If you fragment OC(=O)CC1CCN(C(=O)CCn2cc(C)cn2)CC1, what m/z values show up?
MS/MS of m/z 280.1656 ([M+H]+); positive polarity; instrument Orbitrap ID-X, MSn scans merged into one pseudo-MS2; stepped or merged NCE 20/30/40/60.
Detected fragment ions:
55.0178 79 C3H3O+
55.0542 4 C4H7+
82.0650 41 C5H8N+
83.0602 77 C4H7N2+
85.0646 4 C5H9O+
126.0912 35 C7H12NO+
137.0707 100 C7H9N2O+
138.0913 4 C8H12NO+
144.1018 26 C7H14NO2+
180.1020 12 C10H14NO2+
198.1124 79 C10H16NO3+
280.1655 13 C14H22N3O3+
